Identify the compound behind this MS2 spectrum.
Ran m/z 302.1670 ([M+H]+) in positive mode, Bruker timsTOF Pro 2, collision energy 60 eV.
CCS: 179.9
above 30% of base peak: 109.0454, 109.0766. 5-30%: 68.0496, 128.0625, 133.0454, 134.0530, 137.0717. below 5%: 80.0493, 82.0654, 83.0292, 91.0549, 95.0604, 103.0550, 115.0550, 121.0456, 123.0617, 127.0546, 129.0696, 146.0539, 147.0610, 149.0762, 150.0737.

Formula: C17H20FN3O
Smiles: Cc1n[nH]c(C)c1CC(=O)N1CCc2cc(F)ccc2C1C
